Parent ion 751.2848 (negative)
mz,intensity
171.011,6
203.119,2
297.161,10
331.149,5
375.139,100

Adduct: [2M-H]-
Formula: C19H24N2O4S
Precursor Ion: C38H47N4O8S2-
Smiles: O=C(CC1(C(=O)O)CCSC1)Nc1ccc(C(=O)NC2CCCC2)cc1
Name: 3-({[4-(cyclopentylcarbamoyl)phenyl]carbamoyl}methyl)thiolane-3-carboxylic acid
Instrument: Bruker timsTOF Pro 2
Collision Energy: 40 eV
Ccs: 269.1
